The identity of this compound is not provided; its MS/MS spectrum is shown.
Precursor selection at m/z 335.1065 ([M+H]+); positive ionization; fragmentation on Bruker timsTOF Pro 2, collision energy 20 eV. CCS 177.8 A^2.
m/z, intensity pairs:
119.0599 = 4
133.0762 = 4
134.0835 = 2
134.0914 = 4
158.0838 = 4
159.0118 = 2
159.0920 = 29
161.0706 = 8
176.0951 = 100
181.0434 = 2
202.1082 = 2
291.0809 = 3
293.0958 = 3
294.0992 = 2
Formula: C16H18N2O4S
Smiles: Cc1cc(S(=O)(=O)N2c3ccccc3NC(=O)CC2C)c(C)o1
